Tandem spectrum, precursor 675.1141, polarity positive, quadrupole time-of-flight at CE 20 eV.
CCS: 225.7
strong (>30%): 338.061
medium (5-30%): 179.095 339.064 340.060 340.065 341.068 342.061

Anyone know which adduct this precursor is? [2M+H]+
Neutral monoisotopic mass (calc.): 337.0538
Give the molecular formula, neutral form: C13H16BrN5O
Can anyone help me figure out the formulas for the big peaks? 338.061 C13H17BrN5O+; 179.095 C8H11N4O+
SMILES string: Cn1cc(Br)cc1C(=O)NCCc1nncn1C1CC1
